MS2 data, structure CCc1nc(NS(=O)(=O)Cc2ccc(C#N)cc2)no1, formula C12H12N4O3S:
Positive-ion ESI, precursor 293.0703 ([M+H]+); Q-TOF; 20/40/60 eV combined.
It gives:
89.0392 (rel. int. 30.9) [C7H5+]
90.0351 (rel. int. 2.0)
104.0498 (rel. int. 2.3) [C7H6N+]
116.0499 (rel. int. 100.0) [C8H6N+]
126.0668 (rel. int. 8.1)
131.0610 (rel. int. 21.8)
160.0182 (rel. int. 5.6)
173.0821 (rel. int. 3.4)
200.0803 (rel. int. 3.8)
229.1090 (rel. int. 25.9)
